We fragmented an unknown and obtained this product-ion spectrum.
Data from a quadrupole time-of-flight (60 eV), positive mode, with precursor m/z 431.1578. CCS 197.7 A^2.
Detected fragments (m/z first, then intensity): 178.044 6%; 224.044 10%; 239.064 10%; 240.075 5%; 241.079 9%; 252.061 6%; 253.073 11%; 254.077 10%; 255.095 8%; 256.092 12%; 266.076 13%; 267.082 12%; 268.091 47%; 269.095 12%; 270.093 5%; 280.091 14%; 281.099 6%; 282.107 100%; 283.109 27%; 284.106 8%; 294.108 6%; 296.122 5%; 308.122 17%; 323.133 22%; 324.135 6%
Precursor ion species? [M+H]+
Top-ranked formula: C21H26N4O2S2
Resolved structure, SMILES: Cc1ccc(-c2csc3ncnc(N4CCN(CCS(C)(=O)=O)CC4)c23)cc1C
